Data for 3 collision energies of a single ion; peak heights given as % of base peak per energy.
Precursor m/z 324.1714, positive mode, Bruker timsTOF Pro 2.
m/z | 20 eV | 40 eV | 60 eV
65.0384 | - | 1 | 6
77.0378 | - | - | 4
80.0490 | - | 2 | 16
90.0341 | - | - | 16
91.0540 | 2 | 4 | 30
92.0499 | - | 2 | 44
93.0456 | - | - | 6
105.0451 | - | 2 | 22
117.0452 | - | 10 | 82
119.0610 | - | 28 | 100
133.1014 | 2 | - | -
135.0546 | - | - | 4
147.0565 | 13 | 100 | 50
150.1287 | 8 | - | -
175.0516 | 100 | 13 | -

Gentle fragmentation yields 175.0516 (C9H7N2O2+) as the main ion, while stronger fragmentation makes 119.0610 (C7H7N2+) the main ion.
What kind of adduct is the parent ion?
[M+H]+
Peak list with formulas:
175.0516 C9H7N2O2+, 147.0565 C8H7N2O+, 119.0610 C7H7N2+, 117.0452 C7H5N2+, 105.0451 C6H5N2+, 92.0499 C6H6N+, 90.0341 C6H4N+, 80.0490 C5H6N+
Molecular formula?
C19H21N3O2
Structure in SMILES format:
N(CC(C)(C)c1ccccc1)C(=O)Cn1ccc(C)c(C#N)c1=O
